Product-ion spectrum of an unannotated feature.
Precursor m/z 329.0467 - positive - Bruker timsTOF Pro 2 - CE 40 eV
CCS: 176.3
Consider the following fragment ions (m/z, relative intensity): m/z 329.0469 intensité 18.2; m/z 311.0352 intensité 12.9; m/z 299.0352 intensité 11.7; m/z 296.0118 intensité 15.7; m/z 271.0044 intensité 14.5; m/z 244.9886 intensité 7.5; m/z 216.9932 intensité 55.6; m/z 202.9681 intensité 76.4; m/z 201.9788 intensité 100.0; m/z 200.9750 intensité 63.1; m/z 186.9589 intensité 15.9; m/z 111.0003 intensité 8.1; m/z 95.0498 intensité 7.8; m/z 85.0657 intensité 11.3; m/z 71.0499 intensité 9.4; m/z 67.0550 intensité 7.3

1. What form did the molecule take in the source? [M+H]+
2. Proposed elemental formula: C14H14Cl2N2O3
3. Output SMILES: COc1c(Cl)cc(-c2nnc(C3CCCOC3)o2)cc1Cl
4. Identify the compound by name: 2-(3,5-dichloro-4-methoxyphenyl)-5-(oxan-3-yl)-1,3,4-oxadiazole
